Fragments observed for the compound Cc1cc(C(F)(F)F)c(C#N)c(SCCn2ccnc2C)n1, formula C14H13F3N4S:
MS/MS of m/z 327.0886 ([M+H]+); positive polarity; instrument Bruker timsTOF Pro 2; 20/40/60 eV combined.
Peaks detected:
83.0604 | 3% (C4H7N2+)
137.0514 | 4%
155.0419 | 4%
165.0265 | 7% (C8H3F2N2+)
185.0330 | 4% (C8H4F3N2+)
187.0483 | 28% (C8H6F3N2+)
199.0146 | 4% (C8H5F2N2S+)
205.0236 | 15% (C10H6FN2S+)
211.0479 | 4%
218.0245 | 5% (C9H7F3NS+)
219.0206 | 15% (C8H6F3N2S+)
225.0293 | 3% (C10H7F2N2S+)
245.0363 | 100% (C10H8F3N2S+)
247.0325 | 5%
327.0891 | 37% (C14H14F3N4S+)
Collision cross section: 167.9
